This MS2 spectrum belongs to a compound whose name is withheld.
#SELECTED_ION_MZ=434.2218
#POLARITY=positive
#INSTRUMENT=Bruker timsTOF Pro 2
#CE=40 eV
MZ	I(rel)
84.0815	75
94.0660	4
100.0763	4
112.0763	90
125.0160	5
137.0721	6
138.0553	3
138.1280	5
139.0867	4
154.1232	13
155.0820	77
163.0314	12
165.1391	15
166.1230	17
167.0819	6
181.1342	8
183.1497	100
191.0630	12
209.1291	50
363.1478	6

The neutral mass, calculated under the [M+H]+ assumption, is 434.2218 - 1.0073 = 433.2145 Da.
115 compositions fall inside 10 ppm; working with C23H32ClN3O3 (+3.0 ppm; RDBE 9).
Explaining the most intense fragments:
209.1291 C11H17N2O2+, loss of C12H16ClNO
183.1497 C10H19N2O+, loss of C13H14ClNO2
166.1230 C10H16NO+, loss of C13H17ClN2O2
165.1391 C10H17N2+, loss of C13H16ClNO3
155.0820 C7H11N2O2+, loss of C16H22ClNO
112.0763 C6H10NO+, loss of C17H23ClN2O2
84.0815 C5H10N+, loss of C18H23ClN2O3; tetrahydropyridinium (piperidine type)
The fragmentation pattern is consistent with C(NC(=O)N1CCCC(C(=O)NCC2CC2)C1)C1(c2cccc(Cl)c2)CCOCC1, formula C23H32ClN3O3.
